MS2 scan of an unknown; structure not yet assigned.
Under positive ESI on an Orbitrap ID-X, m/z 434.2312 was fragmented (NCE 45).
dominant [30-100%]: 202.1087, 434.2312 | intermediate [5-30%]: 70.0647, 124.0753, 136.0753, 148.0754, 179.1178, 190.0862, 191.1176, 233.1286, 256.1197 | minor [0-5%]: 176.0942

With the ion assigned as [M+H]+, the free molecule has mass 434.2312 - 1.0073 = 433.2239.
5 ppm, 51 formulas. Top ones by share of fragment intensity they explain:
C20H28FN7O3 +0.4 ppm, 100%
C21H32N5O3P -0.8 ppm, 100%
C18H30F3N7S +0.9 ppm, 68%
C22H32ClN5O2 -1.2 ppm, 100%
C23H27N7O2 +3.0 ppm, 100%
Rather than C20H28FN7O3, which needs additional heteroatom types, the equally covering C23H27N7O2 is selected (+3.0 ppm, RDBE 14).
Sub-formulas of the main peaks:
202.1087 C10H12N5+, loss of C13H16N2O2
191.1176 C11H15N2O+, loss of C12H13N5O
190.0862 C11H12NO2+, loss of C12H16N6
179.1178 C10H15N2O+, loss of C13H13N5O
70.0647 C4H8N+, loss of C19H20N6O2
Rough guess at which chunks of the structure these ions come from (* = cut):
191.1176 *C(=O)N1CCN(c2ccc(*)cc2)CC1
179.1178 *N1CCN(c2ccc(O)cc2)CC1
Confirmed: Cc1cc(C)n(-c2cc(N3CC(C(=O)N4CCN(c5ccc(O)cc5)CC4)C3)ncn2)n1 (C23H27N7O2).
